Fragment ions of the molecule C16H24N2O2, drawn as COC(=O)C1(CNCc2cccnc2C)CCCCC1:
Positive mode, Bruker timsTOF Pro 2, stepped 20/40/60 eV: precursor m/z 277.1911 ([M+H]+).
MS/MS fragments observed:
106.066;100
277.192;38
135.092;29
77.040;13
79.055;12
108.081;8
78.035;3
172.134;2
